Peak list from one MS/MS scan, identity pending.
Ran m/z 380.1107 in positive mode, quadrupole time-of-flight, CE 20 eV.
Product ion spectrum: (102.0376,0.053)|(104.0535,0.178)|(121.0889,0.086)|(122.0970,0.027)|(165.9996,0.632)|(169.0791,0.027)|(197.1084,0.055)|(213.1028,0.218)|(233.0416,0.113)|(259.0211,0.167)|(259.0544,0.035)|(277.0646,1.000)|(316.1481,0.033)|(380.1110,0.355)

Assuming [M+H]+, subtracting the adduct gives 380.1107 - 1.0073 = 379.1034 Da for the neutral.
130 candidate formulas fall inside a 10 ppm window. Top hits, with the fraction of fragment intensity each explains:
C12H22ClF3N3O3P -1.4 ppm, 78%
C15H15F2N7OS +1.9 ppm, 61%
C13H20F2N5O2PS -2.4 ppm, 87%
C11H20F3N3O6S +2.5 ppm, 68%
C17H21N3O3S2 +2.6 ppm, 99%
Of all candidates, C17H21N3O3S2 explains the product ions best (+2.6 ppm, RDBE 9).
Product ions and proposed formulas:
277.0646 C13H13N2O3S+, loss of C4H9NS
233.0416 C8H13N2O2S2+, loss of C9H9NO
213.1028 C13H13N2O+, loss of C4H9NO2S2
165.9996 C4H8NO2S2+, loss of C13H14N2O
104.0535 C4H10NS+, loss of C13H12N2O3S
Candidate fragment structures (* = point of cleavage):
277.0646 *S(=O)(=O)c1c[nH]c(C(=O)Nc2cccc(CC)c2)c1
233.0416 *c1cc(S(=O)(=O)N2CCSCC2)c[nH]1
213.1028 *c1c[nH]c(C(=O)Nc2cccc(CC)c2)c1
165.9996 *S(=O)(=O)N1CCSCC1
It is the C17H21N3O3S2 compound drawn as CCc1cccc(NC(=O)c2cc(S(=O)(=O)N3CCSCC3)c[nH]2)c1.
